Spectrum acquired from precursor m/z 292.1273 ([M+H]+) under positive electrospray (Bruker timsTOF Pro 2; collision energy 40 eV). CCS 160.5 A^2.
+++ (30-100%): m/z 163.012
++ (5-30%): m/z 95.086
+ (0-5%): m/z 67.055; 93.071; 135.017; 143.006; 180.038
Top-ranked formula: C12H16F3N3O2. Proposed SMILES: O=C(NCC1CCCCC1O)c1nc[nH]c1C(F)(F)F.
